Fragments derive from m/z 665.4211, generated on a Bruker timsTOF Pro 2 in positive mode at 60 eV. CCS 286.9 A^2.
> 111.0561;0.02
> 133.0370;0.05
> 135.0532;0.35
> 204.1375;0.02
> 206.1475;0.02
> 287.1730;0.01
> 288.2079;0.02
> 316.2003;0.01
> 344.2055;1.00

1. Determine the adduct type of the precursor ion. [2M+Na]+
2. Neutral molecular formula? C16H27N5O2
3. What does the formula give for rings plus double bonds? 6
4. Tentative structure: NCCn1cc(C(=O)N2CCC(OCC3CCCC3)CC2)nn1
